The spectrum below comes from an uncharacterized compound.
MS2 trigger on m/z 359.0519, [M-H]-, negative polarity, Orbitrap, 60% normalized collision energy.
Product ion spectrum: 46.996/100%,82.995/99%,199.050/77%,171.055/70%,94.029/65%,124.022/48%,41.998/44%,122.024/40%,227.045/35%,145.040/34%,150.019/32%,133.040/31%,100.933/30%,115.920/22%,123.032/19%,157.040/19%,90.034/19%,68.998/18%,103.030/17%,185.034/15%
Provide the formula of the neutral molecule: C17H16N2O3S2. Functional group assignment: amide; alcohol; thioether; pyridine; furan; thiophene. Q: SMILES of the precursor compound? c1ccnc(SC)c1C(=O)NCC(O)(c1ccoc1)c1cccs1. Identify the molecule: N-[2-(furan-3-yl)-2-hydroxy-2-(thiophen-2-yl)ethyl]-2-(methylsulfanyl)pyridine-3-carboxamide.
